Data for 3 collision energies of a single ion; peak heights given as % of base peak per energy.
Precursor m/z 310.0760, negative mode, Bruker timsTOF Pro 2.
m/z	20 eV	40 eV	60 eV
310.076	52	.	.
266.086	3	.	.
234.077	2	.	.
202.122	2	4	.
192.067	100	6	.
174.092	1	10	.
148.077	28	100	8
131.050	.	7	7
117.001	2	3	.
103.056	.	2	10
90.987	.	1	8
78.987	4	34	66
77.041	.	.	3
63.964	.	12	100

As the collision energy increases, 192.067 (C10H10NO3-) gives way to 63.964 (O2S-) as the dominant ion.
Give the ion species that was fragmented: [M-H]-
What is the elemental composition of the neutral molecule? C14H17NO5S
SMILES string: O=C(CCc1ccc(C(=O)O)cc1)NC1CCS(=O)(=O)C1
Name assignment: 4-{2-[(1,1-dioxo-1lambda6-thiolan-3-yl)carbamoyl]ethyl}benzoic acid
